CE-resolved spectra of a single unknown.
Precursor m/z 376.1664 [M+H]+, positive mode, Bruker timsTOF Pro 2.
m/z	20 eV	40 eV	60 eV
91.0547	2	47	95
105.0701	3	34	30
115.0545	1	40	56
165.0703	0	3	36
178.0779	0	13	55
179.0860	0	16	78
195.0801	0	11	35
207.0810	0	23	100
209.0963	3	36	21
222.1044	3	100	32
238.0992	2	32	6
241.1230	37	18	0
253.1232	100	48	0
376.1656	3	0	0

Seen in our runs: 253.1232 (C17H17O2+) tops the low-energy scan, 207.0810 (C15H11O+) tops the high-energy scan.
{"fragments": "253.1232 C17H17O2+, 241.1230 C16H17O2+, 238.0992 C14H12N3O+, 222.1044 C14H12N3+, 209.0963 C15H13O+, 207.0810 C15H11O+, 195.0801 C14H11O+, 179.0860 C14H11+", "formula": "C22H21N3O3", "smiles": "COc1cc2c(cc1OC)C(c1ccccc1)N(C(=O)c1cnccn1)CC2"}
